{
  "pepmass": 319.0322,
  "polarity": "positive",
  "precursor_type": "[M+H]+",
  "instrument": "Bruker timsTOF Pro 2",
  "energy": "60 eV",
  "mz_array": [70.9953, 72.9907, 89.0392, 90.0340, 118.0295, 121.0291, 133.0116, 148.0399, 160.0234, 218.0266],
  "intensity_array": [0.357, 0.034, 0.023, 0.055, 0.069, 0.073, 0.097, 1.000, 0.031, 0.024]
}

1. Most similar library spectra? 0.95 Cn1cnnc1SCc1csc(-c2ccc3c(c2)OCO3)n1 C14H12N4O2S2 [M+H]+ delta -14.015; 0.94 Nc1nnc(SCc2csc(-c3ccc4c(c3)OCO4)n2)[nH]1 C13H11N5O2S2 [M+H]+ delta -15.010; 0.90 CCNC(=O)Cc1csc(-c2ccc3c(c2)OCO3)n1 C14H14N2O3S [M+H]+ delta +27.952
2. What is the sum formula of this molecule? C13H10N4O2S2
3. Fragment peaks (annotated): 121.0291 C7H5O2+
4. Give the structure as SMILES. c1nnc(SCc2csc(-c3ccc4c(c3)OCO4)n2)[nH]1
